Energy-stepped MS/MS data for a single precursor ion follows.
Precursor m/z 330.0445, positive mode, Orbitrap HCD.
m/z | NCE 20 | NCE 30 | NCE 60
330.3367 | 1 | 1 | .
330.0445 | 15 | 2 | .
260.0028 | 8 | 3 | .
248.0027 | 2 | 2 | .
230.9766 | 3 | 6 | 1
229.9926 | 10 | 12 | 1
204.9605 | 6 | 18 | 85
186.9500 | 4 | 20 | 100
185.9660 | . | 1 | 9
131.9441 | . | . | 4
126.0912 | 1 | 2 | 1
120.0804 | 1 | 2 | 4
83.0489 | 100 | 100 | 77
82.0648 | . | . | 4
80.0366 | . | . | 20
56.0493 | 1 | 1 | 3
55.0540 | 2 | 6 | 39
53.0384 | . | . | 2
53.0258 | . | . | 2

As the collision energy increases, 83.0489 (C5H7O+) gives way to 186.9500 (C5H4BrN2O+) as the dominant ion.
adduct: [M+H]+
fragments: 229.9926 C7H9BrN3O+, 186.9500 C5H4BrN2O+, 83.0489 C5H7O+, 80.0366 C4H4N2+, 55.0540 C4H7+
formula: C12H16BrN3O3
smiles: Cn1cc(Br)c(C(=O)N2CCOC3(CCOC3)C2)n1
